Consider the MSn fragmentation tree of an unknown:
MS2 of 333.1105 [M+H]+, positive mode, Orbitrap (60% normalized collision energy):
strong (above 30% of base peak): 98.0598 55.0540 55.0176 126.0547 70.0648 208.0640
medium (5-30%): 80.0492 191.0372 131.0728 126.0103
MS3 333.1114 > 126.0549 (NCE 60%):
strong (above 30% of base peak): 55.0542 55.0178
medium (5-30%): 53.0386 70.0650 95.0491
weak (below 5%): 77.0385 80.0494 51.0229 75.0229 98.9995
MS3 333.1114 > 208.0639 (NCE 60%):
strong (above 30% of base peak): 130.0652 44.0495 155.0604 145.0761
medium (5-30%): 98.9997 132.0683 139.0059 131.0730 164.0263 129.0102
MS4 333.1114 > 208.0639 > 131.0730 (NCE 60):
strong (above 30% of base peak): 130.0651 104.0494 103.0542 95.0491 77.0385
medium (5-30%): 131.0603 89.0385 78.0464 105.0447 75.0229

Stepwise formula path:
C16H18ClN4O2+ -(C10H10ClN3)-> C6H8NO2+
C16H18ClN4O2+ -(C6H7NO2)-> C10H11ClN3+
{"formula": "C16H17ClN4O2", "smiles": "Cc1cn(-c2ccc(Cl)cc2)nc1NC(=O)C1CCNC(=O)C1"}
